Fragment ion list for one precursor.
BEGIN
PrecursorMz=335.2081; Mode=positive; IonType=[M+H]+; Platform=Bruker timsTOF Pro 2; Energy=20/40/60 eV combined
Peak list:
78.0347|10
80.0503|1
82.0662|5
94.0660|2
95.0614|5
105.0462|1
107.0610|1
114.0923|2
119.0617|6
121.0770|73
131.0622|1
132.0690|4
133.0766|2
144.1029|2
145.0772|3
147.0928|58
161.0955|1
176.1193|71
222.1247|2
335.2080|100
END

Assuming [M+H]+, subtracting the adduct gives 335.2081 - 1.0073 = 334.2008 Da for the neutral.
Accurate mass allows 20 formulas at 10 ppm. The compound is C17H26N4O3 (+1.0 ppm, 7 rings plus double bonds).
Going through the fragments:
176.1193 C10H14N3+, loss of C7H13NO3
147.0928 C9H11N2+, loss of C8H16N2O3
145.0772 C9H9N2+, loss of C8H18N2O3
132.0690 C8H8N2+, loss of C9H19N2O3
121.0770 C7H9N2+, loss of C10H18N2O3
119.0617 C7H7N2+, loss of C10H20N2O3
95.0614 C5H7N2+, loss of C12H20N2O3
82.0662 C5H8N+, loss of C12H19N3O3
78.0347 C5H4N+, loss of C12H23N3O3
Our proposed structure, COC1CC(CO)N(C(=O)CN2CCN(c3ccccn3)CC2)C1, matches the formula C17H26N4O3.
